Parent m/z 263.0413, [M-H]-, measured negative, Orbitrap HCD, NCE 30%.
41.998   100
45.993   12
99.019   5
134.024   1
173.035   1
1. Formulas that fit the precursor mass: C7H12ClF3N2O3 (-1.1 ppm), C5H8F4N4O4 (+1.5 ppm), C9H12O9 (+1.7 ppm), C7H14F2O6S (+2.5 ppm), C10H8N4O5 (-3.4 ppm); 18 CHNOPSFCl formulas within 5 ppm
2. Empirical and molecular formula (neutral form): C10H8N4O5
3. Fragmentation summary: 99.019 C3H3N2O2-; 45.993 NO2-; 41.998 CNO-
4. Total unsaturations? 9
5. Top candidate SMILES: O=C1CN(N=CC=Cc2ccc([N+](=O)[O-])o2)C(=O)N1
6. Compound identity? Furagin
